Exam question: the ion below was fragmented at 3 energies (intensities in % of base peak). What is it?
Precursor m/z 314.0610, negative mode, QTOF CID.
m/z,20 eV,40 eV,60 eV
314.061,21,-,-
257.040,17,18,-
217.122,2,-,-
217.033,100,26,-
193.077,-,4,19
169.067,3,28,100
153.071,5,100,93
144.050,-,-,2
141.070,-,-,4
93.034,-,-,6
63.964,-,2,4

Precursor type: [M-H]-. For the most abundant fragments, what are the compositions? 217.033 C12H9O2S-; 153.071 C12H9-. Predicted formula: C15H13N3O3S. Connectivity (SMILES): Cc1nc(NS(=O)(=O)c2ccc(-c3ccccc3)cc2)no1. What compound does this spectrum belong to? N-(5-methyl-1,2,4-oxadiazol-3-yl)-[1,1'-biphenyl]-4-sulfonamide.
